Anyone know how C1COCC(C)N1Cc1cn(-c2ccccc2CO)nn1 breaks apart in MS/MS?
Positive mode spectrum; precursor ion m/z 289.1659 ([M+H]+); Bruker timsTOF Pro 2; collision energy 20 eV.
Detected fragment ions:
- intense: 114.0921 [C6H12NO+], 130.0656, 136.0766, 243.1501, 289.1668 [C15H21N4O2+]
- moderate: 106.0658, 108.0815, 118.0656, 126.0920, 128.1077, 132.0816, 138.0919, 142.0659, 144.0821, 160.0762, 261.1608
